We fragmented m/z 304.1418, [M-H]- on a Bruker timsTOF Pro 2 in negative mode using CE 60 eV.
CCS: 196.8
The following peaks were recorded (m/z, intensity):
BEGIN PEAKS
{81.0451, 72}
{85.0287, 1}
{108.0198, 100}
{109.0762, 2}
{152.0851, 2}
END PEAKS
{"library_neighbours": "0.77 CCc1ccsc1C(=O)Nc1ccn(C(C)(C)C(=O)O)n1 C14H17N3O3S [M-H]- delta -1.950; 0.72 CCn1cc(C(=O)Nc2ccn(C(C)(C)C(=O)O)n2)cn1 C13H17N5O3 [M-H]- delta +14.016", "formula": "C14H19N5O3", "groups": "carboxylic acid; amide; pyrazole", "smiles": "CCn1nc(C)cc1C(=O)Nc1ccn(C(C)(C)C(=O)O)n1"}
